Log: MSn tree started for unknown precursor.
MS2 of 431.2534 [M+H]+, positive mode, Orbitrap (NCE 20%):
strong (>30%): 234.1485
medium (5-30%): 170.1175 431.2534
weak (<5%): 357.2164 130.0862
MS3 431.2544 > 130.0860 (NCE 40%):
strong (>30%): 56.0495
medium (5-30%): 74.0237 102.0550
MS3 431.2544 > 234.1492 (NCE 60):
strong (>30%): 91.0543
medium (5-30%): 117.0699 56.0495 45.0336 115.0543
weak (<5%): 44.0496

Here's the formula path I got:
C24H35N2O5+ -(C18H23NO3)-> C6H12NO2+
C24H35N2O5+ -(C10H15NO3)-> C14H20NO2+
What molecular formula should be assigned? C24H34N2O5. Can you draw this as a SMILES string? CCOC(=O)C(CCc1ccccc1)NC(C)C(=O)N1C(C(=O)O)CC2CCCCC21. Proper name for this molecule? trandolapril.
